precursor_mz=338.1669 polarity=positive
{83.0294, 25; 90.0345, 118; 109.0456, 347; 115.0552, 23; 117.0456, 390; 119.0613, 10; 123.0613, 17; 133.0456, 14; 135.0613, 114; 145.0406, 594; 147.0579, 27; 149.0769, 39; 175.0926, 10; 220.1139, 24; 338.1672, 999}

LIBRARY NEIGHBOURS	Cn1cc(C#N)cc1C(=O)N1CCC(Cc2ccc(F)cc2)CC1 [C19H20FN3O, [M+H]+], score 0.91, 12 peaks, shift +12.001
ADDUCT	[M+H]+
FORMULA	C20H20FN3O
FRAGMENTS	149.0769 C10H10F+; 145.0406 C8H5N2O+; 135.0613 C9H8F+; 109.0456 C7H6F+
SMILES	O=C(c1cccc2[nH]ncc12)N1CCC(Cc2cccc(F)c2)CC1
INSTRUMENT	Bruker timsTOF Pro 2
COLLISION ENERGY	stepped 20/40/60 eV
CCS	185.7
